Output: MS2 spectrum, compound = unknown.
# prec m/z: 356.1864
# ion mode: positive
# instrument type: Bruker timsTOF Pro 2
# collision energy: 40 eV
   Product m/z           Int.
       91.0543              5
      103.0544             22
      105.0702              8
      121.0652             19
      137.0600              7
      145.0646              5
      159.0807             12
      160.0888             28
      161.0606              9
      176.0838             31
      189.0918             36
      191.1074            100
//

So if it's [M+H]+, the molecule itself is 356.1864 - 1.0073 = 355.1791 Da.
My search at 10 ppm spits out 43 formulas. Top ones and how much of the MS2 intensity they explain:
C21H25NO4 +2.2 ppm, 98%
C15H26N5O3P +5.1 ppm, 100%
C14H22FN7O3 +6.5 ppm, 100%
C16H23F2N5O2 -8.0 ppm, 100%
Coverage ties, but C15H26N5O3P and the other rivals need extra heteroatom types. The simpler C21H25NO4 is right (+2.2 ppm; RDBE 10).
The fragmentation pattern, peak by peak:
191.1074 C12H15O2+, loss of C9H11NO2
189.0918 C12H13O2+, loss of C9H13NO2
176.0838 C11H12O2+, loss of C10H14NO2
160.0888 C11H12O+, loss of C10H14NO3
159.0807 C11H11O+, loss of C10H15NO3
121.0652 C8H9O+, loss of C13H17NO3
103.0544 C8H7+, loss of C13H19NO4
Structural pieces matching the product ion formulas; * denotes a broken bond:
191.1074 *CC(C*)Cc1cc(OC)cc(OC)c1
189.0918 *CC(C*)Cc1cc(OC)cc(OC)c1
121.0652 *C(O)Cc1ccccc1
103.0544 *C(*)Cc1ccccc1
Verdict: N1(C(=O)C(O)Cc2ccccc2)CC(Cc2cc(OC)cc(OC)c2)C1 (formula C21H25NO4).
